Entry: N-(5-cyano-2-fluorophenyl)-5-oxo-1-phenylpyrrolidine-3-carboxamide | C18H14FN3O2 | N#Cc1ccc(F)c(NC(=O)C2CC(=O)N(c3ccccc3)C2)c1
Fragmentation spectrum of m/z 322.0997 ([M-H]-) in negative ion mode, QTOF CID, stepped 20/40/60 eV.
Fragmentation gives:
strong (>30%): 143.025 [C8H3N2O-] 302.094 [C18H12N3O2-]
medium (5-30%): 115.031 [C7H3N2-] 183.056 [C11H7N2O-]
